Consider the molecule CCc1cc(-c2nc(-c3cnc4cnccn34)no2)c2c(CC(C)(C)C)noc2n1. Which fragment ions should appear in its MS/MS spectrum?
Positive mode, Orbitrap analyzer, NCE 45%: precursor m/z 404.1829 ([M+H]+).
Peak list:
57.070	3	C4H9+
106.028	4
145.051	21
160.062	4	C7H6N5+
161.046	100
189.066	6
193.061	2
207.077	7
332.091	9	C16H10N7O2+
334.107	4	C16H12N7O2+
347.114	24	C17H13N7O2+
404.185	19	C21H22N7O2+
